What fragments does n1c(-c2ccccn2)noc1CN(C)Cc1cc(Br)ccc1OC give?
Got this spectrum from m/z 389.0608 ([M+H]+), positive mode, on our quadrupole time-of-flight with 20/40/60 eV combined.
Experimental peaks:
90.047 0.083
92.063 0.042
168.965 0.507
170.981 0.047
198.976 1.000
242.018 0.612
CCS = 182.1
